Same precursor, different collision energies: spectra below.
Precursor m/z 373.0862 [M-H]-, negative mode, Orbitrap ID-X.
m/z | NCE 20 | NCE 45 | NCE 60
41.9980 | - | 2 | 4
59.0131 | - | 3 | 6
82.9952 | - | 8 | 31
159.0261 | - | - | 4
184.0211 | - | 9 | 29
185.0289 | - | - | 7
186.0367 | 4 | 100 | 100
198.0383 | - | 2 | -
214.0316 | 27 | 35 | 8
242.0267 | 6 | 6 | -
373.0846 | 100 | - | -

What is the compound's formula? C18H18N2O5S
Translate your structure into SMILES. C1(O)=C(C(=O)c2cccs2)C(c2ccccn2)N(CCOCCO)C1=O
